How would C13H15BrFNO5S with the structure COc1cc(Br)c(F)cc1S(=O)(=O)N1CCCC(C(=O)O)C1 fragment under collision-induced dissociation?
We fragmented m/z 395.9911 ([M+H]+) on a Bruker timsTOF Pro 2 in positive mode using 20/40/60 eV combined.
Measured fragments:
30-100%: 96.0373 [C6H5F+]; 266.9126 [C7H5BrFO3S+]; 349.9863 [C12H14BrFNO3S+]; 377.9823 [C13H14BrFNO4S+] | 5-30%: 112.0322; 124.0323 [C7H5FO+]; 172.9395 [C6H3BrF+]; 174.9557 [C6H5BrF+]; 187.9268 [C6H2BrFO+]; 200.9456; 202.9510 [C7H5BrFO+]; 218.9450; 295.9391 [C8H8BrFNO3S+]; 395.9919 [C13H16BrFNO5S+] | 0-5%: 82.0654 [C5H8N+]; 83.0729 [C5H9N+]; 298.0232
